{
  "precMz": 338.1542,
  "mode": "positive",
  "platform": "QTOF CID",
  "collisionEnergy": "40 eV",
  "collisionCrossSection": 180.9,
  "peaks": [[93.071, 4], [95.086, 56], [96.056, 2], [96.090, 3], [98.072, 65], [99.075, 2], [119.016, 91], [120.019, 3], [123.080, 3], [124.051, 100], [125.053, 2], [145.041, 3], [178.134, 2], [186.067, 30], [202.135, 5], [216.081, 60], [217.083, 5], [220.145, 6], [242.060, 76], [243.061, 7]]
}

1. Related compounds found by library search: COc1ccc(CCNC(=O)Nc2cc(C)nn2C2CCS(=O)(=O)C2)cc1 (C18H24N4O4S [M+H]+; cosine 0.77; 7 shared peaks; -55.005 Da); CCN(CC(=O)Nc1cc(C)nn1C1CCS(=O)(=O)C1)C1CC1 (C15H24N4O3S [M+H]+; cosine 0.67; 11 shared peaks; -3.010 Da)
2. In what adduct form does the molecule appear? [M+H]+
3. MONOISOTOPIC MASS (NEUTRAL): 337.1460
4. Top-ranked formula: C16H23N3O3S
5. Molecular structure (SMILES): Cc1cc(NC(=O)CC2=CCCCC2)n(C2CCS(=O)(=O)C2)n1
